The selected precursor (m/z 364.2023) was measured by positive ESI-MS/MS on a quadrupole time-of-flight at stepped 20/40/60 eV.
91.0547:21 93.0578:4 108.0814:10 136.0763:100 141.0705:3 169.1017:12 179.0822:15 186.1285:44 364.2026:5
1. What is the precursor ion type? [M+H]+
2. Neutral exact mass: 363.1947
3. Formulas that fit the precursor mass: C22H25N3O2 (+1.0 ppm), C14H29N5O4S (+2.7 ppm), C17H23F2N7 (-9.0 ppm), C12H28F3N5O2S (+9.5 ppm); 42 CHNOPSFCl formulas within 10 ppm
4. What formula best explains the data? C22H25N3O2
5. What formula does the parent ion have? C22H26N3O2+
6. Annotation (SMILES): Cc1cc(C)c(CNC(=O)N2C3C=C(c4ccccc4)CC2CC3)c(=O)[nH]1
